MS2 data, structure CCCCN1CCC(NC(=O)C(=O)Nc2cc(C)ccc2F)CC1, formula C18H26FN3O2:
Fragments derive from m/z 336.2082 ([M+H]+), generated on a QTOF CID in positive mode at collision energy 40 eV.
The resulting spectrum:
84.082 126 (C5H10N+), 98.098 483 (C6H12N+), 126.072 28 (C7H9FN+), 127.088 39 (C6H11N2O+), 138.129 86 (C9H16N+),
140.144 1000 (C9H18N+), 155.119 29 (C8H15N2O+), 183.150 800 (C10H19N2O+)
